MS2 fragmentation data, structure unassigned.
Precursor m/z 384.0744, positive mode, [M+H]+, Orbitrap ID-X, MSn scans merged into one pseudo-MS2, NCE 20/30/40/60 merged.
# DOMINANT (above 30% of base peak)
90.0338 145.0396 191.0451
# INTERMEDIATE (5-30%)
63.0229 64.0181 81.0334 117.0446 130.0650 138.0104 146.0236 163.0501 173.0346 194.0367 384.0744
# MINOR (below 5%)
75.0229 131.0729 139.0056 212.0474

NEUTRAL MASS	383.0673
PRECURSOR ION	C19H15ClN3O4+
FRAGMENTS	191.0451 C9H7N2O3+; 163.0501 C8H7N2O2+; 145.0396 C8H5N2O+; 117.0446 C7H5N2+; 90.0338 C6H4N+
FORMULA	C19H14ClN3O4
RDBE	14
GROUPS	ester, lactam, benzene ring, aryl chloride
SMILES	O=C(OC1CCN(c2ccccc2Cl)C1=O)c1n[nH]c(=O)c2ccccc12
